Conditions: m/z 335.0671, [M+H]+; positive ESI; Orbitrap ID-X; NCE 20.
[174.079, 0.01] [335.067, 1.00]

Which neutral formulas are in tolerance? C13H13F3N2O3S (-0.2 ppm), C11H10N8O3S (+0.5 ppm), C11H24ClO3PS2 (+1.6 ppm); 51 CHNOPSFCl formulas within 5 ppm
Formula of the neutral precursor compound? C13H13F3N2O3S
Which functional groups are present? sulfonamide, pyridine, furan, trifluoromethyl
SMILES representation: O=S(=O)(CCC(F)(F)F)NCc1cncc(-c2ccco2)c1
